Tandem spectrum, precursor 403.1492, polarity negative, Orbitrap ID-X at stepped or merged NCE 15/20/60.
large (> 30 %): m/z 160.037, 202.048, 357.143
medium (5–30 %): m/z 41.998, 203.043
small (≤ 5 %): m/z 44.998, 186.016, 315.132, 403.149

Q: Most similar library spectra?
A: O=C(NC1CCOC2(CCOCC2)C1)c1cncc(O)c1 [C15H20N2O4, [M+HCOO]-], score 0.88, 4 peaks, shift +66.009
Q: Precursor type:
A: [M+HCOO]-
Q: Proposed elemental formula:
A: C17H21F3N2O3
Q: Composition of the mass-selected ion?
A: C18H22F3N2O5-
Q: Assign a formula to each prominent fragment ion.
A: 357.143 C17H20F3N2O3-, 315.132 C15H18F3N2O2-, 160.037 C7H5F3N-, 41.998 CNO-
Q: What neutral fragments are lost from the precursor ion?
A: CH2O2 (formic acid from the adduct) to 357.143
Q: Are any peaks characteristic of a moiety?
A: 41.998 = cyanate
Q: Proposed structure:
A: c1c(C(=O)NC2CCC(CO)CC2)cc(NC(C)=O)cc1C(F)(F)F
